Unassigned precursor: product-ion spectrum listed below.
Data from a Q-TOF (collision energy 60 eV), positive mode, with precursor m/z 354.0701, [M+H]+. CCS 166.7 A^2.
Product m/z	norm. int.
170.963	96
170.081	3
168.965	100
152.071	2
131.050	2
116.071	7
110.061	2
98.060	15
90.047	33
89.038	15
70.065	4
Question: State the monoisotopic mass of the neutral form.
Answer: 353.0627
Question: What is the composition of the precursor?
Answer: C16H21BrNO3+
Question: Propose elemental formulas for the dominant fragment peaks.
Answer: 170.081 C8H12NO3+, 168.965 C7H6Br+, 116.071 C5H10NO2+, 98.060 C5H8NO+, 90.047 C7H6+, 89.038 C7H5+, 70.065 C4H8N+
Question: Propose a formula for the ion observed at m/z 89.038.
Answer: C7H5+
Question: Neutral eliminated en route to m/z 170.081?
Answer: C8H9Br
Question: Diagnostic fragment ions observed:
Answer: 70.065 = pyrrolinium (proline/pyrrolidine immonium)
Question: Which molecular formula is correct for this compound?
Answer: C16H20BrNO3
Question: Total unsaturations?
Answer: 7
Question: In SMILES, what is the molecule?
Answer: CCC(Cc1ccccc1Br)C(=O)N1CCC(C(=O)O)C1
